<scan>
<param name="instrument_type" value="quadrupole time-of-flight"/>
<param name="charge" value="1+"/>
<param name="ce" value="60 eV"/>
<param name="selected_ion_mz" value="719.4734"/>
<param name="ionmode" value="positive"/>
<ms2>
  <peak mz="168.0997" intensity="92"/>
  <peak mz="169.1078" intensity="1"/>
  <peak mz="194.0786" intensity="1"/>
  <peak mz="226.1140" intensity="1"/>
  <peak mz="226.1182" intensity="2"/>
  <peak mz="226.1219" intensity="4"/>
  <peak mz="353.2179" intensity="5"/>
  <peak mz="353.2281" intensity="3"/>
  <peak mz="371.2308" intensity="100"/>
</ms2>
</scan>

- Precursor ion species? [2M+Na]+
- Formula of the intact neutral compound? C20H32N2O3
- Assign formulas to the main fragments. 371.2308 C20H32N2NaO3+, 168.0997 C7H15NNaO2+
- Determine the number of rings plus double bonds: 6
- Structure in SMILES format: CC(Cc1ccc(C(C)C)cc1)NC(=O)N(C)CC1(O)CCOCC1
